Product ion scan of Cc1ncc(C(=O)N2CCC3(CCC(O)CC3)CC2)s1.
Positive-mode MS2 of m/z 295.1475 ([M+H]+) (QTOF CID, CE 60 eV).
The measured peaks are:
strong (>30%): 77.039 [C6H5+] 79.054 [C6H7+] 91.055 [C7H7+] 93.070 [C7H9+] 105.070 [C8H9+] 107.086 [C8H11+]
medium (5-30%): 65.039 [C5H5+] 67.054 [C5H7+] 81.070 [C6H9+] 86.990 98.006 [C4H4NS+] 100.022 [C4H6NS+] 108.080 [C7H10N+] 122.097 [C8H12N+] 136.112 [C9H14N+] 150.127 [C10H16N+]
